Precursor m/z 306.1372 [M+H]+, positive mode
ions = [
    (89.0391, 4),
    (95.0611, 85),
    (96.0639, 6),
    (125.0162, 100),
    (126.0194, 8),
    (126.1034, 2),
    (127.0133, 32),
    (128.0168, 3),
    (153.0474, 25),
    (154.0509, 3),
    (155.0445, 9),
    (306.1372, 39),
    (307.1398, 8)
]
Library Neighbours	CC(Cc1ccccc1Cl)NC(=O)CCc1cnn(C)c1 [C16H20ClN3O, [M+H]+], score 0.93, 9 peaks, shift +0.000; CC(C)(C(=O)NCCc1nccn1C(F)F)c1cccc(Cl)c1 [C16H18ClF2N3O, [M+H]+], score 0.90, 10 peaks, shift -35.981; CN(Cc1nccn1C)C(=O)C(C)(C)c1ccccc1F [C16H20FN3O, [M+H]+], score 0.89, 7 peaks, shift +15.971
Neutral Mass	305.1295
Formula	C16H20ClN3O
Diagnostic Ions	125.0162 = chlorobenzyl
Smiles	CN(Cc1nccn1C)C(=O)C(C)(C)c1ccccc1Cl
Name	2-(2-chlorophenyl)-N,2-dimethyl-N-[(1-methyl-1H-imidazol-2-yl)methyl]propanamide
Instrument	Bruker timsTOF Pro 2
Collision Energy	stepped 20/40/60 eV
Ccs	166.0
